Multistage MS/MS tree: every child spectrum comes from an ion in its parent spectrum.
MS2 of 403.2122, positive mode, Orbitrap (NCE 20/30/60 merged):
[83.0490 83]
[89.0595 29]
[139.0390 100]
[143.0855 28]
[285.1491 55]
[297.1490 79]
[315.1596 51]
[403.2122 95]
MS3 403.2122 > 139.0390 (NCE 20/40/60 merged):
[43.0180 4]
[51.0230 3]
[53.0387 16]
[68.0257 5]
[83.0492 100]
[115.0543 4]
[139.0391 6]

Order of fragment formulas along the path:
C23H31O6+ -(C16H24O3)-> C7H7O3+
ADDUCT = [M+H]+
FORMULA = C23H30O6
SMILES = COc1cc(C=CC=CC=CC(C)=CC2(C)OC(C)C(C)(O)C2O)oc(=O)c1C
